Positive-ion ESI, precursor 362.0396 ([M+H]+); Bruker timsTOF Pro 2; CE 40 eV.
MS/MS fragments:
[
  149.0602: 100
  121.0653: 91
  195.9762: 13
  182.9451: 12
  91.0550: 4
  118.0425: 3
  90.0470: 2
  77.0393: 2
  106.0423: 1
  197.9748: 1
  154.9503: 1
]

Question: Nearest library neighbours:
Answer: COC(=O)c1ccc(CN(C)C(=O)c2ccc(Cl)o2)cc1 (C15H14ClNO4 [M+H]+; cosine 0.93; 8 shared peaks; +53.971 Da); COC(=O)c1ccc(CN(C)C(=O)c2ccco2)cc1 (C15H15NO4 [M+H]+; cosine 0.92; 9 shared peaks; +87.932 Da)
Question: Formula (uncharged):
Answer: C17H16BrNO3
Question: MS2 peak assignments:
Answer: 195.9762 C8H7BrN+; 182.9451 C7H4BrO+; 149.0602 C9H9O2+; 121.0653 C8H9O+; 91.0550 C7H7+
Question: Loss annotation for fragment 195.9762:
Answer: C9H10O3
Question: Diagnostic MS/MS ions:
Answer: 91.0550 = benzyl/tropylium
Question: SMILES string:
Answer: O(C)C(=O)c1ccc(CN(C)C(=O)c2ccccc2Br)cc1
